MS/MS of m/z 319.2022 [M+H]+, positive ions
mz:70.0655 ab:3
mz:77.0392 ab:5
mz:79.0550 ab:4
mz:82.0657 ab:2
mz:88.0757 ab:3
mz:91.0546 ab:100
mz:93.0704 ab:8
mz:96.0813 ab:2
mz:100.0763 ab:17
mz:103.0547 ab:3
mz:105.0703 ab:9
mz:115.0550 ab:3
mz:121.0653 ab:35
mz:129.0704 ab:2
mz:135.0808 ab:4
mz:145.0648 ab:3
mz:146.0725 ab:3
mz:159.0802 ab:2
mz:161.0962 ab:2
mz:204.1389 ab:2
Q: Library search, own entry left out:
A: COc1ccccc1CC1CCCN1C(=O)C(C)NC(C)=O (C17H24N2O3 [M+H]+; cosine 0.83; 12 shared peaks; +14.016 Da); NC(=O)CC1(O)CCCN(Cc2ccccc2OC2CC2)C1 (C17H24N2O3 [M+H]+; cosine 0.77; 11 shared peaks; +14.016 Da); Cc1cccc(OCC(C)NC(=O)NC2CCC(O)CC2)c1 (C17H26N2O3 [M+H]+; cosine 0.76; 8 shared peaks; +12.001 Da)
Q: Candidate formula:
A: C18H26N2O3
Q: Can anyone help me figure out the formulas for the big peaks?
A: 135.0808 C9H11O+, 121.0653 C8H9O+, 105.0703 C8H9+, 100.0763 C5H10NO+, 93.0704 C7H9+, 91.0546 C7H7+, 79.0550 C6H7+, 77.0392 C6H5+
Q: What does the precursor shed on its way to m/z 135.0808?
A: C9H16N2O2
Q: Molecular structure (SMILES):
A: C(=O)(CN1CCCC1Cc1ccccc1OC)N1CCOCC1
Q: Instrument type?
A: Bruker timsTOF Pro 2
Q: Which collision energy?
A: 60 eV
Q: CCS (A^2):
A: 173.3
